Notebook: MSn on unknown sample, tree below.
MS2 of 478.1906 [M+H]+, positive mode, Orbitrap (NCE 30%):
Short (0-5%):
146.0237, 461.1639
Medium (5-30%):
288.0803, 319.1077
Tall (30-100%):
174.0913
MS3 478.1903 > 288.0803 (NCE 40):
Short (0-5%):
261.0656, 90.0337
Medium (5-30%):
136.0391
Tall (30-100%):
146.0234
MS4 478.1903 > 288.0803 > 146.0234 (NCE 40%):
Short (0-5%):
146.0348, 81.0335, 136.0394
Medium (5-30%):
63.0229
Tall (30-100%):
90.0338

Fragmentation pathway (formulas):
C25H28N5O3S+ -(C11H14N2O)-> C14H14N3O2S+ -(C6H10N2S)-> C8H4NO2+
{"formula": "C25H27N5O3S", "name": "N-(3-{[2-(5-METHOXY-1H-INDOL-3-YL)ETHYL]CARBAMOYL}PHENYL)-5-(2-METHYLPROPYL)-1,3,4-THIADIAZOLE-2-CARBOXAMIDE", "smiles": "COc1ccc2[nH]cc(CCNC(=O)c3cccc(NC(=O)c4nnc(CC(C)C)s4)c3)c2c1"}
